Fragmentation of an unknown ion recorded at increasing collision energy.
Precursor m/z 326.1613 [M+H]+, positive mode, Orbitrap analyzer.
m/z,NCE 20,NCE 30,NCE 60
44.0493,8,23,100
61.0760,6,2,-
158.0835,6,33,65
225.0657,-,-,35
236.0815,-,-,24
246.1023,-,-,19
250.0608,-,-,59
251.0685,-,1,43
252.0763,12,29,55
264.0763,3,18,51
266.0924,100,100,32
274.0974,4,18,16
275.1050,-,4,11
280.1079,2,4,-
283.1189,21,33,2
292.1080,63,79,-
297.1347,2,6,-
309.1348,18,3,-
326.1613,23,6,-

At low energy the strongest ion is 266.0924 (C15H12N3O2+), but at high energy 44.0493 (C2H6N+) outgrows it.
Peak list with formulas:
309.1348 C17H17N4O2+; 292.1080 C17H14N3O2+; 283.1189 C15H15N4O2+; 275.1050 C17H13N3O+; 274.0974 C17H12N3O+; 266.0924 C15H12N3O2+; 264.0763 C15H10N3O2+; 252.0763 C14H10N3O2+
Which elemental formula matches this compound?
C17H19N5O2
Any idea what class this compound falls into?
Isoquinolines and derivatives / Isoquinoline quinones
Suggested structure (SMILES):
NCCNc1ccc(NCCN)c2c1C(=O)c1ccncc1C2=O
Which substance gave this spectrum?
Pixantrone
